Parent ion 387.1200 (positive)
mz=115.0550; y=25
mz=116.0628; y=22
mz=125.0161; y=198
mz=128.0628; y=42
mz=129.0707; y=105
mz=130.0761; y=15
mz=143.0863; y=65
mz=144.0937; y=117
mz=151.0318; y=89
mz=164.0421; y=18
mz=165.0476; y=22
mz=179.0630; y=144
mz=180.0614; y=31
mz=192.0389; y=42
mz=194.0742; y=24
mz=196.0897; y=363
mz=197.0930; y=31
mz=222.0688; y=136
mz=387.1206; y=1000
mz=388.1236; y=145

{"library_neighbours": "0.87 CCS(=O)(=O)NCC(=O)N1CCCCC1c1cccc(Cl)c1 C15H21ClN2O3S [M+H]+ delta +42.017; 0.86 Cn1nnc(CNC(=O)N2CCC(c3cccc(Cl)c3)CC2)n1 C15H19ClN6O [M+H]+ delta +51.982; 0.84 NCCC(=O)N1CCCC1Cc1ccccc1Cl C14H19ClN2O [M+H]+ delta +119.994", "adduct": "[M+H]+", "neutral_mass": "386.1121", "formula": "C17H18ClF3N4O", "fragments": "222.0688 C12H13ClNO+", "rdbe": "9", "smiles": "C1CN(C(=O)Nc2cnn(CC(F)(F)F)c2)CCC1c1cccc(Cl)c1", "instrument": "Bruker timsTOF Pro 2", "collision_energy": "20/40/60 eV combined", "ccs": "195.3"}
